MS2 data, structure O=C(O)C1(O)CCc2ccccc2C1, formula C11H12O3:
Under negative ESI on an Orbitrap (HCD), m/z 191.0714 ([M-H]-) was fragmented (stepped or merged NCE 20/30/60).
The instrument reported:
44.998 25;
129.071 264;
143.050 61;
145.066 138;
173.060 999;
191.071 554
